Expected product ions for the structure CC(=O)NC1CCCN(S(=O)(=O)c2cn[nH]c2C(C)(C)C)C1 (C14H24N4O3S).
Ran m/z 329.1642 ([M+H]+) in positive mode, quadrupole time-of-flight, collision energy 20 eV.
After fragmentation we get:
84.082|4 [C5H10N+]
125.108|25 [C7H13N2+]
163.055|31
164.038|3
187.055|6 [C7H11N2O2S+]
205.065|15 [C7H13N2O3S+]
216.081|3 [C8H14N3O2S+]
270.128|30 [C12H20N3O2S+]
287.154|41 [C12H23N4O2S+]
329.165|100 [C14H25N4O3S+]
CCS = 172.4
